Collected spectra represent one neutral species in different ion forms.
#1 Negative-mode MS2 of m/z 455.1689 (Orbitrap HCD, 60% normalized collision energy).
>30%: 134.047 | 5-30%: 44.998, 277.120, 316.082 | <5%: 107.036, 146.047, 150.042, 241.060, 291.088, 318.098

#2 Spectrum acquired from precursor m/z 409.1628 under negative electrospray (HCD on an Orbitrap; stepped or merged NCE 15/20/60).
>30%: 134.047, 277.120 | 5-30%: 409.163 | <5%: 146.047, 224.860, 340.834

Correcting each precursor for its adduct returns 410.1707 from 455.1689 as [M+HCOO]-, 410.1701 from 409.1628 as [M-H]-.
{"formula": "C20H22N6O4", "fragments": "from the [M+HCOO]- precursor, 134.047 C5H4N5-", "name": "A2AR-agonist-1", "smiles": "c1[nH]c2ccccc2c1CCNc1ncnc2c1ncn2C1OC(CO)C(O)C1O"}
